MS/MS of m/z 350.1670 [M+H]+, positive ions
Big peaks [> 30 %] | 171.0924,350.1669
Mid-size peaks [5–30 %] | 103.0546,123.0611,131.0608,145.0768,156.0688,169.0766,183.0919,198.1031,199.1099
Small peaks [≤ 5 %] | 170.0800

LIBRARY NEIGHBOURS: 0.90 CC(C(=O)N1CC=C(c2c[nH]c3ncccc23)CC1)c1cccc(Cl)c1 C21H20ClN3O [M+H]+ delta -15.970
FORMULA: C21H20FN3O
FRAGMENTS: 198.1031 C12H12N3+; 156.0688 C10H8N2+; 123.0611 C8H8F+
GROUPS: amide, benzene ring, pyridine, aryl fluoride
NAME: 2-(3-fluorophenyl)-1-(4-{1H-pyrrolo[2,3-b]pyridin-3-yl}-1,2,3,6-tetrahydropyridin-1-yl)propan-1-one
SMILES: CC(C(=O)N1CC=C(c2c[nH]c3ncccc23)CC1)c1cccc(F)c1
INSTRUMENT: Bruker timsTOF Pro 2
COLLISION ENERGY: 20/40/60 eV combined
CCS: 184.4
